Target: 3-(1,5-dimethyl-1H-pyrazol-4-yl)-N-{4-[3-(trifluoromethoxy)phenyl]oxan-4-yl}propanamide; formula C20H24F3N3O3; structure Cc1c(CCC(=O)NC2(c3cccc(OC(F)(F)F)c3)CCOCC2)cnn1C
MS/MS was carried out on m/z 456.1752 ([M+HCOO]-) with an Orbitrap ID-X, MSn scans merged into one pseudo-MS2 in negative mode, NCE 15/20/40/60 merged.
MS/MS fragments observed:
[m/z: 44.9977 Int.: 100 / m/z: 84.9902 Int.: 39 / m/z: 145.0654 Int.: 6 / m/z: 148.0876 Int.: 3 / m/z: 410.1696 Int.: 44 / m/z: 456.1757 Int.: 2]
